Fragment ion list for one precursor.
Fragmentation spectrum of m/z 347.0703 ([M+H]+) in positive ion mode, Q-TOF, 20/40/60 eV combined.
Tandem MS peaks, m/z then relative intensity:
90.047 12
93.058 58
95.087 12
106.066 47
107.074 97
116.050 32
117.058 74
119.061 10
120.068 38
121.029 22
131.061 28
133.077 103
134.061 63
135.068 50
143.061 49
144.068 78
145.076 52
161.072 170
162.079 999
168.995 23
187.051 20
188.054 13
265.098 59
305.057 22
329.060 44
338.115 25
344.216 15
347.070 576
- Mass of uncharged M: 346.0623
- What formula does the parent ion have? C16H15N2O5S+
- Base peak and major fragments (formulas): 162.079 C9H10N2O+; 161.072 C9H9N2O+; 133.077 C8H9N2+
- What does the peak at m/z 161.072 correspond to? C9H9N2O+
- The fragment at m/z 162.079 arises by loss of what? C7H5O4S
- Which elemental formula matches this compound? C16H14N2O5S
- DBE: 11
- Moieties: carboxylic acid, lactam, aniline nitrogen, sulfonamide, benzene ring
- What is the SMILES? O=C1CCc2cc(NS(=O)(=O)c3ccc(C(=O)O)cc3)ccc2N1
